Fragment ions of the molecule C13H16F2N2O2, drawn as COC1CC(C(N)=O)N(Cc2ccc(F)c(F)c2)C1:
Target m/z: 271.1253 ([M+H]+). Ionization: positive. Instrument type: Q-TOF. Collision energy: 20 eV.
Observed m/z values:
[127.0360 12.4]
[194.0784 6.4]
[226.1049 100.0]
[271.1263 10.2]
